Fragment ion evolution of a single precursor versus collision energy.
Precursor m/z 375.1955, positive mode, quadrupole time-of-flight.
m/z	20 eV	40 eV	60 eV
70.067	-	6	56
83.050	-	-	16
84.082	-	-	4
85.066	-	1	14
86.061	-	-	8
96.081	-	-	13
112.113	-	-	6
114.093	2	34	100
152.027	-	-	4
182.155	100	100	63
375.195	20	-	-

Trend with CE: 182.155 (C11H20NO+) dominant early, 114.093 (C6H12NO+) dominant late.
Precursor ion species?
[M+H]+
Chemical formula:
C20H27ClN4O
Name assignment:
N-{[5-(4-chlorophenyl)-4-methyl-4H-1,2,4-triazol-3-yl]methyl}-N-[(oxolan-2-yl)methyl]cyclopentanamine
Write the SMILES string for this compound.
Cn1c(CN(CC2CCCO2)C2CCCC2)nnc1-c1ccc(Cl)cc1
